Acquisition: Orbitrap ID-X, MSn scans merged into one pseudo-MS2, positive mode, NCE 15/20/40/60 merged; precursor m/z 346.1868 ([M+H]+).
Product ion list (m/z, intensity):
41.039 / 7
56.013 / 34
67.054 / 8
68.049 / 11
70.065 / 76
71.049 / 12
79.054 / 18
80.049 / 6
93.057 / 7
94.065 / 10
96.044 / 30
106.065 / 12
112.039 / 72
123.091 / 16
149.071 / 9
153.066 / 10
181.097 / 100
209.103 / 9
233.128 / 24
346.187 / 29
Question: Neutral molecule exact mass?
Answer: 345.1801
Question: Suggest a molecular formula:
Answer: C17H23N5O3
Question: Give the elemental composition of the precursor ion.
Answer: C17H24N5O3+
Question: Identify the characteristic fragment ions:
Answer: 70.065 = pyrrolinium (proline/pyrrolidine immonium)
Question: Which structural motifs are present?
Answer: methoxy; urea; benzene ring; pyrrolidine
Question: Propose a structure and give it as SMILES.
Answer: CCOc1ccccc1NC(=O)N1CCC(n2cc(COC)nn2)C1
